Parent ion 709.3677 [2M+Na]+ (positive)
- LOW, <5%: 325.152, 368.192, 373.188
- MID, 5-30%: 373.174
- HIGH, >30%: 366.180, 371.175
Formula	C19H25N3O3
Groups	methoxy; urea; benzene ring; pyrrolidine
Smiles	COc1ccc(C2CCN(C(=O)Nc3c(C)noc3C(C)C)C2)cc1
Instrument	Bruker timsTOF Pro 2
Collision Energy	20 eV
Ccs	281.9
